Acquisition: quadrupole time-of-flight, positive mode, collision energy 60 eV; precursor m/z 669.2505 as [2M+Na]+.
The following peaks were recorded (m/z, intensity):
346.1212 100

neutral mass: 323.1304
precursor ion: C30H42N6NaO6S2+
formula: C15H21N3O3S
rdbe: 7
groups: amide, sulfonamide, benzene ring, indole
name: 2-(N-methylmethanesulfonamido)-N-(1-propyl-1H-indol-6-yl)acetamide
smiles: CCCn1ccc2ccc(NC(=O)CN(C)S(C)(=O)=O)cc21
